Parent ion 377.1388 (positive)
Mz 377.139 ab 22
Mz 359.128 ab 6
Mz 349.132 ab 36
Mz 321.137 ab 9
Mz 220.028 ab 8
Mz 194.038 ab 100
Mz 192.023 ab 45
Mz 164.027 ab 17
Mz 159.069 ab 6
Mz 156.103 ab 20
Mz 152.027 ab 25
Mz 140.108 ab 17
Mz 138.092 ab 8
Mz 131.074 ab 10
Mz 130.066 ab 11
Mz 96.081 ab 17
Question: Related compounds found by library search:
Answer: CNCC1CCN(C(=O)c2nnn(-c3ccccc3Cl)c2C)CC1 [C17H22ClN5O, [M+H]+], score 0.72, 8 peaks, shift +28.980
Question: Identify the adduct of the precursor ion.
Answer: [M+H]+
Question: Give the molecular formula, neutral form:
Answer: C18H21ClN4O3
Question: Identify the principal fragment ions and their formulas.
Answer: 156.103 C8H14NO2+; 140.108 C8H14NO+; 96.081 C6H10N+
Question: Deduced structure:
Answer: Cc1c(C(=O)N2CCCC(CCC(=O)O)C2)nnn1-c1ccccc1Cl
Question: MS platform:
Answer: Bruker timsTOF Pro 2
Question: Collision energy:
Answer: stepped 20/40/60 eV
Question: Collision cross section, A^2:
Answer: 186.7
